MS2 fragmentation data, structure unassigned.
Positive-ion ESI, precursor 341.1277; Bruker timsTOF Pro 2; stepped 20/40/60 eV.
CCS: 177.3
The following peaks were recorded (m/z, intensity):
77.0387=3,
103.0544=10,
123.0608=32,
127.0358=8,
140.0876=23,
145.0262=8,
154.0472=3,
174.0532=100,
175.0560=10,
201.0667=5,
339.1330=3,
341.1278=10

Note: [M+H]+ assumed; M = 341.1277 - 1.0073 = 340.1204 Da.
Taking C17H16F4N2O from the 71 candidates at 10 ppm (+1.6 ppm error, RDBE 9).
Product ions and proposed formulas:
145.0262 C7H4F3+, loss of C10H13FN2O
127.0358 C7H5F2+, loss of C10H12F2N2O
123.0608 C8H8F+, loss of C9H9F3N2O
103.0544 C8H7+, loss of C9H10F4N2O
Our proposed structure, O=C(CNc1ccc(C(F)(F)F)cc1)NCCc1ccc(F)cc1, matches the formula C17H16F4N2O.
